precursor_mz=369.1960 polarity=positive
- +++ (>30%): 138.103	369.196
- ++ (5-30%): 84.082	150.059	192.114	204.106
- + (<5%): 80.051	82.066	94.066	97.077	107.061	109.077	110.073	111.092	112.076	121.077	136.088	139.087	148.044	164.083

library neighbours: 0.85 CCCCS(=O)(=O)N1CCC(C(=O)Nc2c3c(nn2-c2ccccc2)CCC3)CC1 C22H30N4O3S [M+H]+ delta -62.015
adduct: [M+H]+
formula: C17H28N4O3S
precursor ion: C17H29N4O3S+
fragments: 192.114 C10H14N3O+, 138.103 C7H12N3+, 84.082 C5H10N+
smiles: N1(S(=O)(=O)CCCC)CCC(C(=O)Nc2c3c(nn2C)CCC3)CC1
name: 1-(butane-1-sulfonyl)-N-{2-methyl-2H,4H,5H,6H-cyclopenta[c]pyrazol-3-yl}piperidine-4-carboxamide
instrument: Bruker timsTOF Pro 2
collision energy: 20/40/60 eV combined
ccs: 187.5
